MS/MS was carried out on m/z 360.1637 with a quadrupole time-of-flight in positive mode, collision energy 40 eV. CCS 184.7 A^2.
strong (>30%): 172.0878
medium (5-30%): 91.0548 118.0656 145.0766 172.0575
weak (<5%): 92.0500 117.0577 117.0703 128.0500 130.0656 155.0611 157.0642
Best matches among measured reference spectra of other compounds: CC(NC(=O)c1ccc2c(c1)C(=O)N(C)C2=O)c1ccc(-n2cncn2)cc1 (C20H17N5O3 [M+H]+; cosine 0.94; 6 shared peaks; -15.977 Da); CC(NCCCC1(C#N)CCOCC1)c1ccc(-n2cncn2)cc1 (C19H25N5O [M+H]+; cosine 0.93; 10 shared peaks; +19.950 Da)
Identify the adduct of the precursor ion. [M+H]+
Which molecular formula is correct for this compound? C18H19F2N5O
Main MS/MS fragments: 172.0575 C8H8F2NO+, 118.0656 C8H8N+
Q: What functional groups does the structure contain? secondary amine; benzene ring; pyridine
Can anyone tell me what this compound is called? {[2-(2,2-difluoroethoxy)pyridin-3-yl]methyl}({1-[4-(1H-1,2,4-triazol-1-yl)phenyl]ethyl})amine
Structure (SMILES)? c1(CNC(C)c2ccc(-n3cncn3)cc2)cccnc1OCC(F)F
